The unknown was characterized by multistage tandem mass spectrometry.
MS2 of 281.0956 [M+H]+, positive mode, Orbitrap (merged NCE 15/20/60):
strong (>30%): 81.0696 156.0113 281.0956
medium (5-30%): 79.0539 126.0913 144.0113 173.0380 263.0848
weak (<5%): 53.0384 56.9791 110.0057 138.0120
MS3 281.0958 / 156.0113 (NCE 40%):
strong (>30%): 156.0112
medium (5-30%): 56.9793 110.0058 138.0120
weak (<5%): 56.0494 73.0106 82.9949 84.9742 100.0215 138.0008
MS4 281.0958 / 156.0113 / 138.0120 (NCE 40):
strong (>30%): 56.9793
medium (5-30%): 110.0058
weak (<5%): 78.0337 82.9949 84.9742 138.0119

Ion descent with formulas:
C13H17N2O3S+, minus C7H11NO gives C6H6NO2S+
Question: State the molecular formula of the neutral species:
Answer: C13H16N2O3S
Question: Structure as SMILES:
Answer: O=C(O)c1csc(CCNC(=O)C2CC=CCC2)n1
